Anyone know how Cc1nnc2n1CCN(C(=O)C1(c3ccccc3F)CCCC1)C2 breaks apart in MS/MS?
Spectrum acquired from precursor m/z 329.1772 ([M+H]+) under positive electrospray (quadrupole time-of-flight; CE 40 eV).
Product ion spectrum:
large (30-100%): 109.046 [C7H6F+] / 163.092 [C11H12F+]
medium (5-30%): 111.080 / 138.090 [C8H12NO+] / 139.099 / 329.178 [C18H22FN4O+]
small (0-5%): 96.056 [C4H6N3+] / 137.083 / 167.094 [C7H11N4O+]
Ion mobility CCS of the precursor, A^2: 171.7
